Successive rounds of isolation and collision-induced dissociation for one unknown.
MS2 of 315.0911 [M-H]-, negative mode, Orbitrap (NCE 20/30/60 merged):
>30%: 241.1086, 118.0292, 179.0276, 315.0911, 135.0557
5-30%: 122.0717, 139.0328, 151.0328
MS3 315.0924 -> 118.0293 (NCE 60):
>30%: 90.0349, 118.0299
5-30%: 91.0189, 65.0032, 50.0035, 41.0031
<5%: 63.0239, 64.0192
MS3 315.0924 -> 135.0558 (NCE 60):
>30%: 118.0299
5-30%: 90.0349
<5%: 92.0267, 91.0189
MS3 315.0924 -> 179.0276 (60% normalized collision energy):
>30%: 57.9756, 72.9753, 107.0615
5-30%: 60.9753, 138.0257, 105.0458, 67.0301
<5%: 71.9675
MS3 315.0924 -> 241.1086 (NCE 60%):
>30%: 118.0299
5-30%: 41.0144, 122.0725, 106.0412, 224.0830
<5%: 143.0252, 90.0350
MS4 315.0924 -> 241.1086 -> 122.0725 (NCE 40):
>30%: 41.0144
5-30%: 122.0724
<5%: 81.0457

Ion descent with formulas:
C15H15N4O2S- -(C8H11N3OS)-> C7H4NO-
C15H15N4O2S- -(C8H8N2OS)-> C7H7N2O-
C15H15N4O2S- -(C7H8N2O)-> C8H7N2OS-
Molecular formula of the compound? C15H16N4O2S. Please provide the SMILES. Cc1cc(C)nc(SCC(=O)NN=Cc2cccc(O)c2)n1.
